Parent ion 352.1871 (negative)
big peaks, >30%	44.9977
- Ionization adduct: [M+HCOO]-
- Calc. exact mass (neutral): 307.1896
- Assigned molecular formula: C16H25N3O3
- Assigned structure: CCc1nc(CNC(=O)NC2CCOC23CCCCC3)co1
- Which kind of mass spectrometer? Orbitrap ID-X
- Collision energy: NCE 15%
